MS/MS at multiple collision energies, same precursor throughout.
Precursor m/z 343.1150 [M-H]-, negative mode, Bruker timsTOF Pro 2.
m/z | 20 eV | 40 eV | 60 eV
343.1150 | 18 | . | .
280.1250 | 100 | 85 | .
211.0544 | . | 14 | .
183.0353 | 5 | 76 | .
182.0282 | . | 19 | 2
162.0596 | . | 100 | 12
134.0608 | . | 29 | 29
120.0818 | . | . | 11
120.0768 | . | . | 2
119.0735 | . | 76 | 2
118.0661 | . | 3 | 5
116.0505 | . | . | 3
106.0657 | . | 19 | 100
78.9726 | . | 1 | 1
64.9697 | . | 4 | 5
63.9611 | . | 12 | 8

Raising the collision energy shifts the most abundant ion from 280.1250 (C14H20N2O2S-) to 106.0657 (C7H8N-).
Note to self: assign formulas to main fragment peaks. 280.1250 C14H20N2O2S-, 211.0544 C9H11N2O2S-, 183.0353 C8H9NO2S-, 182.0282 C8H8NO2S-, 162.0596 C6H12NO2S-, 120.0818 C8H10N-, 106.0657 C7H8N-, 63.9611 O2S-. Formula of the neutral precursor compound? C15H24N2O3S2. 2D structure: Cc1c(CS(C)=O)cccc1NS(=O)(=O)N1CCCCCC1.
